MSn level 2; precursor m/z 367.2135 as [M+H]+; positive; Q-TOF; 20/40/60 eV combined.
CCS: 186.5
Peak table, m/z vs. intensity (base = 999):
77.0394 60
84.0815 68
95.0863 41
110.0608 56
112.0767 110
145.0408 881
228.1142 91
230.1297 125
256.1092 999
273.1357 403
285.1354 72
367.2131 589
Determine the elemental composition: C21H26N4O2. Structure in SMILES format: O=C(NCCC1=CCCC1)N1CCC(c2nc(-c3ccccc3)no2)CC1.
